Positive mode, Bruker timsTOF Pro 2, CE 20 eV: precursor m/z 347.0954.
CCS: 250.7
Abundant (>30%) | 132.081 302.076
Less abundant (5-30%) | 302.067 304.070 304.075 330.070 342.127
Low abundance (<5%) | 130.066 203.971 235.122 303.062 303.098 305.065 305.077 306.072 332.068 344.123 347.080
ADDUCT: [M+H]+
FORMULA: C18H16ClFN2O2
FRAGMENTS: 330.070 C18H14ClFNO2+; 302.076 C17H14ClFNO+; 132.081 C9H10N+
SMILES: NC(=O)C1Cc2ccccc2CN1C(=O)Cc1c(F)cccc1Cl
